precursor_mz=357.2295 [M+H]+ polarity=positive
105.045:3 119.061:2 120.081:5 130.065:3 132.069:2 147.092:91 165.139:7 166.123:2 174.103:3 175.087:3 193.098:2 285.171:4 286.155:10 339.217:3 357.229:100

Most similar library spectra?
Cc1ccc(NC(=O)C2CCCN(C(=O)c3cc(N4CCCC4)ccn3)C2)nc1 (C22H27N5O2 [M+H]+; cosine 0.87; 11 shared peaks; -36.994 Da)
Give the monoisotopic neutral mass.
356.2212
Formulas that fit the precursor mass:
C17H29FN4O3 (-0.4 ppm), C20H28N4O2 (+2.8 ppm), C17H34F2O3S (+7.2 ppm), C18H27F3N4 (+9.7 ppm), C14H33FN4O3S (-9.9 ppm); 34 CHNOPSFCl formulas within 10 ppm
Molecular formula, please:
C20H28N4O2
Which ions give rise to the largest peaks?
286.155 C16H20N3O2+; 285.171 C16H21N4O+; 165.139 C10H17N2+; 147.092 C9H11N2+; 130.065 C9H8N+; 120.081 C8H10N+
Can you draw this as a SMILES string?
C1CC1CNC(=O)C1CCCN(C(=O)c2cc(N3CCCC3)ccn2)C1
Instrument:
Bruker timsTOF Pro 2
Collision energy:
stepped 20/40/60 eV
CCS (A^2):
194.7
